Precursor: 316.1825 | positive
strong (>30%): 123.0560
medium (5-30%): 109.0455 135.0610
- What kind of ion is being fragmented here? [M+H]+
- Candidate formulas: C9H25N5O7 (-0.6 ppm), C18H22FN3O (+1.7 ppm), C12H24F3N3O3 (-5.6 ppm), C13H28F2NO3P (-7.2 ppm), C14H28ClF2NO2 (-7.7 ppm); 22 CHNOPSFCl formulas within 10 ppm
- What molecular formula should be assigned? C18H22FN3O
- Which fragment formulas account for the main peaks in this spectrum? 135.0610 C9H8F+, 123.0560 C6H7N2O+, 109.0455 C7H6F+
- To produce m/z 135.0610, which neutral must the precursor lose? C9H15N3O
- Telltale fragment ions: 109.0455 = fluorobenzyl
- Structure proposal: CCc1cc(C(=O)N2CCCC2(C)Cc2cccc(F)c2)[nH]n1
- Instrument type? Bruker timsTOF Pro 2
- Energy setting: 40 eV
- CCS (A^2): 173.1
